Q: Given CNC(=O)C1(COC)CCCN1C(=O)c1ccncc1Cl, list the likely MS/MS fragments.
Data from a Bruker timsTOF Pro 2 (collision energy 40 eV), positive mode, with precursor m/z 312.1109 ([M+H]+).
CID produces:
78.0340   5 "C5H4N+"
80.0496   7 "C5H6N+"
82.0653   28 "C5H8N+"
86.0601   3 "C4H8NO+"
110.0605   11 "C6H8NO+"
111.9953   19 "C5H3ClN+"
112.0764   3 "C6H10NO+"
113.0026   16
113.0841   6 "C6H11NO+"
114.0109   48 "C5H5ClN+"
114.0917   41 "C6H12NO+"
123.0924   4 "C7H11N2+"
127.0868   5 "C6H11N2O+"
139.9904   100 "C6H3ClNO+"
167.0820   9 "C8H11N2O2+"
253.0736   5 "C12H14ClN2O2+"
Ion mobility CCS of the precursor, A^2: 173.3
